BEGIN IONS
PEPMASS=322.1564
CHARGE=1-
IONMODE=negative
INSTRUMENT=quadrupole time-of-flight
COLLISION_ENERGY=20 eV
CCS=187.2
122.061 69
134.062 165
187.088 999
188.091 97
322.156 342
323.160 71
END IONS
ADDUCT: [M-H]-
FORMULA: C19H21N3O2
NAME: N-[(4,6-dimethyl-2-oxo-1,2-dihydropyridin-3-yl)methyl]-1-ethyl-1H-indole-3-carboxamide
SMILES: CCn1cc(C(=O)NCc2c(C)cc(C)[nH]c2=O)c2ccccc21
